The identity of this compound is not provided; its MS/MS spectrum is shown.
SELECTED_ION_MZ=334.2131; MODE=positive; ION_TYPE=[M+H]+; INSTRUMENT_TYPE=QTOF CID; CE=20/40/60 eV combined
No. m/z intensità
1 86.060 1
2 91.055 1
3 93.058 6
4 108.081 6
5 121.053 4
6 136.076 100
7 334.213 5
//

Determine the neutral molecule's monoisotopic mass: 333.2052
Write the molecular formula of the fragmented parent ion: C18H28N3O3+
Which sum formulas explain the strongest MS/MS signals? 136.076 C8H10NO+, 121.053 C7H7NO+, 108.081 C7H10N+, 93.058 C6H7N+
Suggest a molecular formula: C18H27N3O3
Structure, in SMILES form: N1(C(=O)c2ccn(C)c2CC)CCC(C2CCC(C(N)=O)O2)CC1
